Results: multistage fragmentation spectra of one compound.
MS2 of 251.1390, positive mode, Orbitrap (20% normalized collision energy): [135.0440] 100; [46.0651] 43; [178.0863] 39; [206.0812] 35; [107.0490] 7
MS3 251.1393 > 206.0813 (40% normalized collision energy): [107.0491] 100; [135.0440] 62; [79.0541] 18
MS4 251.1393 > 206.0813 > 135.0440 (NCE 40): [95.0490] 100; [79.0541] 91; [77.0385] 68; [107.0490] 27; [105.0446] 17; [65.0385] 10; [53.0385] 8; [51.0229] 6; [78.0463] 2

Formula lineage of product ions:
C13H19N2O3+ -(C2H7N)-> C11H12NO3+ -(C3H5NO)-> C8H7O2+
Which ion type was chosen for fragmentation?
[M+H]+
Give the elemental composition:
C13H18N2O3
In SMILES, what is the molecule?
CC(NC(=O)c1ccoc1C1CC1)C(=O)N(C)C
